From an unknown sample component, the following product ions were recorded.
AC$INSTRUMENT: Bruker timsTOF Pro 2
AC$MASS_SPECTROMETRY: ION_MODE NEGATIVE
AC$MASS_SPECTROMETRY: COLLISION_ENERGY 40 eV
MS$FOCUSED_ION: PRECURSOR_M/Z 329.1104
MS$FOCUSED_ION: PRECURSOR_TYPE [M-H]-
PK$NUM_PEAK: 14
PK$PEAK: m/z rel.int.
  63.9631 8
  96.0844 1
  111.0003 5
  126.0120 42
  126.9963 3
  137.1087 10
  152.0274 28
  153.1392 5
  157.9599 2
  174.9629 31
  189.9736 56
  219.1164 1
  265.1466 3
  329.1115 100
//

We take [M-H]-, so the intact neutral weighs 329.1104 + 1.0073 = 330.1177 Da.
Accurate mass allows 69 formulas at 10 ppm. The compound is C15H23ClN2O2S (+2.4 ppm, 5 rings plus double bonds).
Subformula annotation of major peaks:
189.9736 C6H5ClNO2S-, loss of C9H17N
174.9629 C6H4ClO2S-, loss of C9H18N2
153.1392 C9H17N2-, loss of C6H5ClO2S
137.1087 C8H13N2-, loss of C7H9ClO2S
111.0003 C6H4Cl-, loss of C9H18N2O2S
63.9631 O2S-, loss of C15H22ClN2
Interpreted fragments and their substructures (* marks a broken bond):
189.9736 *NS(=O)(=O)c1ccc(Cl)cc1
174.9629 *S(=O)(=O)c1ccc(Cl)cc1
153.1392 *NC1CC(C)(C)NC(C)(C)C1
111.0003 *c1ccc(Cl)cc1
Annotation: CC1(C)CC(NS(=O)(=O)c2ccc(Cl)cc2)CC(C)(C)N1, C15H23ClN2O2S
